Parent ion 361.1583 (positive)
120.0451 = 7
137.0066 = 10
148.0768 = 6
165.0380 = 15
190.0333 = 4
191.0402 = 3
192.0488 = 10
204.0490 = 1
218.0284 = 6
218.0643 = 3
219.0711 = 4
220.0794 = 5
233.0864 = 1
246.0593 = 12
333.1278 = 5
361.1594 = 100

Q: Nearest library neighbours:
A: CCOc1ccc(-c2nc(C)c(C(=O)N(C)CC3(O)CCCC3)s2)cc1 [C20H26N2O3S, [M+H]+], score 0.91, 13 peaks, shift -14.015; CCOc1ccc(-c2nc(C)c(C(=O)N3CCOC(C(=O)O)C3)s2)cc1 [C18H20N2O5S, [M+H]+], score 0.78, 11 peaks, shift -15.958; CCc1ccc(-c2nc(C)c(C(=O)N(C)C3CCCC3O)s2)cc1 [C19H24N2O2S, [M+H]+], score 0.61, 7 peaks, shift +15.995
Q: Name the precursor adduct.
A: [M+H]+
Q: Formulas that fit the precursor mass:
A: C19H24N2O3S (+0.7 ppm), C17H26FO5P (+2.3 ppm), C12H21FN8O2S (+5.0 ppm); 84 CHNOPSFCl formulas within 10 ppm
Q: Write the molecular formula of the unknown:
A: C19H24N2O3S
Q: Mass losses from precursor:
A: C2H4 (ethylene) to 333.1278
Q: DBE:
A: 9
Q: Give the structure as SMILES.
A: CCOc1ccc(-c2nc(C)c(C(=O)N(C)CC(O)C3CC3)s2)cc1
Q: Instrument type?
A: Bruker timsTOF Pro 2
Q: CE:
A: stepped 20/40/60 eV
Q: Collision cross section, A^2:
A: 194.3
